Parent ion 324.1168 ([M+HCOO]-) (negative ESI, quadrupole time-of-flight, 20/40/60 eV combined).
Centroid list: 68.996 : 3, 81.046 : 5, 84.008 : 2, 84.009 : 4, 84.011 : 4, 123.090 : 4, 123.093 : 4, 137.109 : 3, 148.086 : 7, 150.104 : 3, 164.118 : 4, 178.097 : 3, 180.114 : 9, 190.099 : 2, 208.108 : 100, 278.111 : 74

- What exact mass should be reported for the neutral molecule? 279.1195
- Parent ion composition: C12H17F3N3O4-
- Which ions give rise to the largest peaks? 278.111 C11H15F3N3O2-, 208.108 C10H14N3O2-, 180.114 C9H14N3O-, 84.009 C3H2NO2-, 81.046 C4H5N2-
- m/z 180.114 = C9H14N3O-
- Which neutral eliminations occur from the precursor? CH2O2 (formic acid from the adduct) to 278.111
- Molecular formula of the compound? C11H16F3N3O2
- Double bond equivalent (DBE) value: 4
- Structural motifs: amide; alcohol; pyrazole; trifluoromethyl
- Report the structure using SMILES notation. CC(C)Cc1cc(C(=O)NCC(O)C(F)(F)F)[nH]n1
